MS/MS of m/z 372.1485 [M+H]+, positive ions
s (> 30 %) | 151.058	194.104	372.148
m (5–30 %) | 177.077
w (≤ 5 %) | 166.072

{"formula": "C18H21N5O2S", "fragments": "194.104 C8H12N5O+; 177.077 C8H9N4O+; 151.058 C9H11S+", "groups": "amide; thiophene", "smiles": "CCOc1nccn2c(CNC(=O)C3(c4cccs4)CCCC3)nnc12", "instrument": "Orbitrap ID-X", "collision_energy": "20% (normalized)"}
